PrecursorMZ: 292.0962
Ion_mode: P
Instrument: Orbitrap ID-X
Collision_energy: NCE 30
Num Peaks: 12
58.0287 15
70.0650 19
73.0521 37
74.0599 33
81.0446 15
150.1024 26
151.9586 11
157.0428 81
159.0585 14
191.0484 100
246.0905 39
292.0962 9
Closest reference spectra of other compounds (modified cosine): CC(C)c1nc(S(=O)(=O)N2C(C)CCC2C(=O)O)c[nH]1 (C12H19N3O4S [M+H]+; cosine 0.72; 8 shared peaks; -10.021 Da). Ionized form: [M+H]+. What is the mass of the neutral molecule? 291.0889. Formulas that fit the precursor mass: C10H17N3O5S (+0.1 ppm), C16H15F2NS (-1.4 ppm), C11H10FN7O2 (+3.2 ppm); 21 CHNOPSFCl formulas within 5 ppm. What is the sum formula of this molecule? C10H17N3O5S. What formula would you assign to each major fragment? 246.0905 C9H16N3O3S+, 157.0428 C6H9N2OS+, 74.0599 C3H8NO+, 73.0521 C3H7NO+, 58.0287 C2H4NO+. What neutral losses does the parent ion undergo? CH2O2 (formic acid (or H2O + CO)) to 246.0905. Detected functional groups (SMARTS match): carboxylic acid, methoxy, sulfonamide, imidazole. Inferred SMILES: OC(=O)C(COC)NS(=O)(=O)c1cnc(C(C)C)[nH]1.
